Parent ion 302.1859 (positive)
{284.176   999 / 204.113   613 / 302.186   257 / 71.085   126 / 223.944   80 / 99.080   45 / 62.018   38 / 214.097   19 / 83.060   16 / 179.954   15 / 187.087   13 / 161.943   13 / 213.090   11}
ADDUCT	[M+H]+
FORMULA	C17H23N3O2
SMILES	Cc1c(NC(=O)C(C)CCC)c(=O)n(-c2ccccc2)n1C
INSTRUMENT	Orbitrap ID-X
COLLISION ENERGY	NCE 20%
